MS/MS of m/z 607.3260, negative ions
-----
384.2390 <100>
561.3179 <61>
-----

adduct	[M+HCOO]-
candidate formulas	C31H42N6O4 (+1.9 ppm), C36H44F2O3 (+3.5 ppm), C26H48F2N6OS2 (-3.8 ppm), C32H43FN6S (+4.3 ppm); 122 CHNOPSFCl formulas within 5 ppm
formula	C31H42N6O4
fragments	561.3179 C31H41N6O4-
groups	methoxy; tertiary amine; urea; benzene ring; piperidine; piperazine; pyrimidine
smiles	COc1cc2c(N3CCN(C(=O)Nc4ccc(OC(C)C)cc4)CC3)ncnc2cc1OCCCN1CCCCC1
name	Tandutinib
instrument	Orbitrap ID-X
collision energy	20% (normalized)
